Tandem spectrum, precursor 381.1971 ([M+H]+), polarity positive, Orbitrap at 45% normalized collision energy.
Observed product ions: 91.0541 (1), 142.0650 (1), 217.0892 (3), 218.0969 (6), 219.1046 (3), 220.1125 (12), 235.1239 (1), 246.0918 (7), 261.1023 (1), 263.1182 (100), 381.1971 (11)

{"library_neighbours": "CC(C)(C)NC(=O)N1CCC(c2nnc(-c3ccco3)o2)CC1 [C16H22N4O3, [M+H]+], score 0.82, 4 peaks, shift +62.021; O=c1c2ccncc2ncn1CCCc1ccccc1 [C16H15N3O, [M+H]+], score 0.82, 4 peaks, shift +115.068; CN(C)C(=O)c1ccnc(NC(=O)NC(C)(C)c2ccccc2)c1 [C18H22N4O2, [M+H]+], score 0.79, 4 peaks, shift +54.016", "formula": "C26H24N2O", "fragments": "263.1182 C17H15N2O+, 246.0918 C17H12NO+, 220.1125 C16H14N+, 218.0969 C16H12N+, 217.0892 C16H11N+", "smiles": "CCC(NC(=O)c1c(C)c(-c2ccccc2)nc2ccccc12)c1ccccc1"}
